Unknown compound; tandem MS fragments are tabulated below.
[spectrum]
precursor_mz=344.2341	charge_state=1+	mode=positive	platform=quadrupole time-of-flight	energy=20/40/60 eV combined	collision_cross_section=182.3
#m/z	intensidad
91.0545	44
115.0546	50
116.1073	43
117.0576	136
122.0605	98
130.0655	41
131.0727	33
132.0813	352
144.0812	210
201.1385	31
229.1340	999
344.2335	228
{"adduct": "[M+H]+", "neutral_mass": "343.2260", "precursor_ion": "C20H30N3O2+", "fragments": "229.1340 C14H17N2O+, 144.0812 C10H10N+, 132.0813 C9H10N+, 122.0605 C7H8NO+, 117.0576 C8H7N+, 116.1073 C6H14NO+, 115.0546 C9H7+, 91.0545 C7H7+", "diagnostic_ions": "91.0545 = benzyl/tropylium", "formula": "C20H29N3O2", "rdbe": "8", "groups": "lactam, alcohol, tertiary amine, aniline nitrogen, benzene ring, piperidine", "smiles": "c1ccc(CN2CCC(CO)CC2)c(NC2CCN(CC=C)C2=O)c1", "name": "3-[(2-{[4-(hydroxymethyl)piperidin-1-yl]methyl}phenyl)amino]-1-(prop-2-en-1-yl)pyrrolidin-2-one"}
